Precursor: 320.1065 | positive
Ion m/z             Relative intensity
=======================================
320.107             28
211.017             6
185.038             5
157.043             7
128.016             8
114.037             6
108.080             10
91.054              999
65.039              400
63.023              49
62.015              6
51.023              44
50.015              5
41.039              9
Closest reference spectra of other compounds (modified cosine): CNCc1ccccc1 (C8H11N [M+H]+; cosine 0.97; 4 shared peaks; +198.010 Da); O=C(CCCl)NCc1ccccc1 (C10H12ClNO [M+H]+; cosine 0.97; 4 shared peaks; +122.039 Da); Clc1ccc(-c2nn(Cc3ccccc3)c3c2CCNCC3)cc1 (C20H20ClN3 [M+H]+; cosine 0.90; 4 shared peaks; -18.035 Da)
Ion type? [M+H]+
Formula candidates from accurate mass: C13H11F2N7O (-0.3 ppm), C15H17N3O3S (+0.5 ppm), C12H15F6NO2 (-4.6 ppm), C8H20ClFN5O3P (+5.0 ppm); 31 CHNOPSFCl formulas within 5 ppm
Empirical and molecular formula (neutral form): C15H17N3O3S
Fragment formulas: 91.054 C7H7+; 65.039 C5H5+; 63.023 C5H3+; 51.023 C4H3+
Fingerprint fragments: 91.054 = benzyl/tropylium
Structure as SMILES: O=C(CN1C(=O)NC2(CCSC2)C1=O)NCc1ccccc1
MS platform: Orbitrap ID-X, MSn scans merged into one pseudo-MS2
Energy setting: NCE 20/30/40/60 merged
